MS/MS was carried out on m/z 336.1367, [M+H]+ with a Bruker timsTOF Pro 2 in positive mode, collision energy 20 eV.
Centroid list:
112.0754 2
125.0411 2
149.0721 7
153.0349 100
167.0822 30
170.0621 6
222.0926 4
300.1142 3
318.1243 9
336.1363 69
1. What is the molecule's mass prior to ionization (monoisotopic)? 335.1281
2. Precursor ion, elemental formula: C16H19FN3O4+
3. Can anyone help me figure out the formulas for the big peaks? 318.1243 C16H17FN3O3+; 222.0926 C12H13FNO2+; 170.0621 C8H9FNO2+; 153.0349 C8H6FO2+
4. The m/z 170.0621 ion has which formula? C8H9FNO2+
5. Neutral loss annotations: H2O (water) to 318.1243
6. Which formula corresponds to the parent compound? C16H18FN3O4
7. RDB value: 9
8. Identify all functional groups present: amide, methoxy, benzene ring, pyrazole, aryl fluoride
9. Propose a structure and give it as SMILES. c1(OC)cccc(C(=O)NC2COCC2Oc2cnn(C)c2)c1F
